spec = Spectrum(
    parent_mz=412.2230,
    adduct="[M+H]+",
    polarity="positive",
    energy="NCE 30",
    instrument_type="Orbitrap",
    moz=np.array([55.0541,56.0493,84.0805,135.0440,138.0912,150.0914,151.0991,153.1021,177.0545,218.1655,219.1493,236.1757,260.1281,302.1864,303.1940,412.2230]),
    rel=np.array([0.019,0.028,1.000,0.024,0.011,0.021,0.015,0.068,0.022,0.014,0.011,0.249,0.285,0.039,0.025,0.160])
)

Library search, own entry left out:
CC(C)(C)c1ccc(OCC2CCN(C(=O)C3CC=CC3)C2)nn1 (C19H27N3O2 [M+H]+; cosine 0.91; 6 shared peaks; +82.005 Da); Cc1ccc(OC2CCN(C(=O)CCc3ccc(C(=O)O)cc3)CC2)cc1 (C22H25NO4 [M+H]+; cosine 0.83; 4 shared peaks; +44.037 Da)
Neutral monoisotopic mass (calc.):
411.2158
Formula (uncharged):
C23H29N3O4
Ion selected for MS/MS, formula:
C23H30N3O4+
Q: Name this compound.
1-(3-{[(6-tert-butylpyridazin-3-yl)oxy]methyl}pyrrolidin-1-yl)-2-(2,3-dihydro-1,4-benzodioxin-2-yl)ethan-1-one
Proposed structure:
CC(C)(C)c1ccc(OCC2CCN(C(=O)CC3COc4ccccc4O3)C2)nn1
